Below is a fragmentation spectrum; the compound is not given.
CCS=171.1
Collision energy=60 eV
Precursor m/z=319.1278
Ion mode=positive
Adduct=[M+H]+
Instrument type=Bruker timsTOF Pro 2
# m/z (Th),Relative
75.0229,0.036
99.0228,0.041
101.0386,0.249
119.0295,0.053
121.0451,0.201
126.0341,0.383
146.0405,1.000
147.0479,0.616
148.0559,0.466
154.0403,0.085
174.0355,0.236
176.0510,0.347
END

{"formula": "C17H19FN2OS", "smiles": "CSCC1CCCN(C(=O)c2ccc(F)c3ccncc23)C1"}
